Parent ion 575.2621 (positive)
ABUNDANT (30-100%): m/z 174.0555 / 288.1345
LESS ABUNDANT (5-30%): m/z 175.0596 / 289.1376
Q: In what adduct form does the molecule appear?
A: [2M+H]+
Q: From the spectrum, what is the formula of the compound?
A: C15H17N3O3
Q: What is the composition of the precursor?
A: C30H35N6O6+
Q: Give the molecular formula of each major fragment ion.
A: 288.1345 C15H18N3O3+; 174.0555 C10H8NO2+
Q: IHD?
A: 9
Q: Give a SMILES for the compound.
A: NC(=O)C1CCN(C(=O)c2ccc3c(c2)CCC(=O)N3)C1
Q: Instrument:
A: Bruker timsTOF Pro 2
Q: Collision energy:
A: stepped 20/40/60 eV
Q: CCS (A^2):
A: 223.8
